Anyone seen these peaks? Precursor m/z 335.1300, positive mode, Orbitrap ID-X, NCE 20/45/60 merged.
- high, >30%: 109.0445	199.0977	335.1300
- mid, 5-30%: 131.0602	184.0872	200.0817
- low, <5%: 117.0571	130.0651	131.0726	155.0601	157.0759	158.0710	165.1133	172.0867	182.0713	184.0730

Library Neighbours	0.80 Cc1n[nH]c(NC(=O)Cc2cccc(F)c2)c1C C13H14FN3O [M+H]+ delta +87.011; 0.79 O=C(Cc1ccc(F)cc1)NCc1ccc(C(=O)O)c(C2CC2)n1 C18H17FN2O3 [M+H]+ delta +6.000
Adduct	[M+H]+
Candidate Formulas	C19H15FN4O (-0.8 ppm), C11H25ClFN2O4P (+0.8 ppm), C13H23ClN4O2S (-0.9 ppm), C18H22O4S (-3.5 ppm), C16H16F2N4O2 (-4.2 ppm); 35 CHNOPSFCl formulas within 5 ppm
Formula	C19H15FN4O
Diagnostic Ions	109.0445 = fluorobenzyl
Smiles	Cn1nccc1-c1cccc(-c2noc(Cc3ccccc3F)n2)c1
Name	5-[(2-FLUOROPHENYL)METHYL]-3-[3-(1-METHYL-1H-PYRAZOL-5-YL)PHENYL]-1,2,4-OXADIAZOLE
